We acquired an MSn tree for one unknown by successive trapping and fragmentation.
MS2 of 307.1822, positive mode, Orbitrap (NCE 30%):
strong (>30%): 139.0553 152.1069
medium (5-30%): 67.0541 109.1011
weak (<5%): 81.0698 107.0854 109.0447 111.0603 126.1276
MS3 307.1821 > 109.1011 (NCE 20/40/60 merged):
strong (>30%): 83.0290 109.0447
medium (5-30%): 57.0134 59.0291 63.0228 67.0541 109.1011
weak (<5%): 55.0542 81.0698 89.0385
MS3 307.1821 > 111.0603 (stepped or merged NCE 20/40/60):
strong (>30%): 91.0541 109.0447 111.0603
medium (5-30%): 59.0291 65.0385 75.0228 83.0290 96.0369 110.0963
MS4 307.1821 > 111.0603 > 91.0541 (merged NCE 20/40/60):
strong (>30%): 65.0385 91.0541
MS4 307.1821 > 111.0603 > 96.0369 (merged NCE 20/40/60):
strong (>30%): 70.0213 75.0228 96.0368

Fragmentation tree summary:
C17H24FN2O2+ -(C9H11FN2O2)-> C8H13+
C17H24FN2O2+ -(C10H16N2O2)-> C7H8F+ -(FH)-> C7H7+
C17H24FN2O2+ -(C10H16N2O2)-> C7H8F+ -(CH3)-> C6H5F+
ADDUCT: [M+H]+
FORMULA: C17H23FN2O2
SMILES: COc1ccc(F)cc1CNC(=O)N1CCC2(CCC2)CC1
